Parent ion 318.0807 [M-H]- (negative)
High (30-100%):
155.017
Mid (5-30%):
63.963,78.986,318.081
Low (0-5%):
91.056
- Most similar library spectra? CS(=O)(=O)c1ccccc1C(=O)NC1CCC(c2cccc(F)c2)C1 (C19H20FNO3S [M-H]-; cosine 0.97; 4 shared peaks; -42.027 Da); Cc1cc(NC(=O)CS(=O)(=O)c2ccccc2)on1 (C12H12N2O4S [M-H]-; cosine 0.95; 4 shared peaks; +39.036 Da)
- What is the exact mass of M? 319.0878
- So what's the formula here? C16H17NO4S
- Which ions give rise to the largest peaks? 155.017 C7H7O2S-, 78.986 CH3O2S-, 63.963 O2S-
- The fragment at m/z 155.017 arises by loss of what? C9H9NO2
- Proposed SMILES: COc1ccc(CNC(=O)c2ccccc2S(C)(=O)=O)cc1
- Instrument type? Bruker timsTOF Pro 2
- Energy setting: stepped 20/40/60 eV
- Collision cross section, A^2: 177.1
